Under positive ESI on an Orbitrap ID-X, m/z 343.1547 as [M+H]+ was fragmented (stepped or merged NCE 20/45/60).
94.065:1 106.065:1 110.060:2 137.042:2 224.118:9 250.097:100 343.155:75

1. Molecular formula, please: C21H18N4O
2. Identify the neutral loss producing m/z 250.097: C6H7N
3. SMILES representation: Cc1ccn2cc(-c3cccc(NC(=O)Nc4ccccc4)c3)nc2c1
